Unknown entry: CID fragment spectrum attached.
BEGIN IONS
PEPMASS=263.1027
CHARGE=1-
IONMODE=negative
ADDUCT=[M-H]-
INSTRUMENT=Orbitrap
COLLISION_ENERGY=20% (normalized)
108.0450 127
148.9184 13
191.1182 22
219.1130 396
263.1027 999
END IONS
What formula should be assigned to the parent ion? C13H15N2O4-. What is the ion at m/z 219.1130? C12H15N2O2-. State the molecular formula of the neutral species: C13H16N2O4. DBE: 7. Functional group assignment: carboxylic acid; amide; pyridine; piperidine. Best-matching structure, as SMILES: Cn1ccc(C(=O)N2CCC(C(=O)O)CC2)cc1=O.
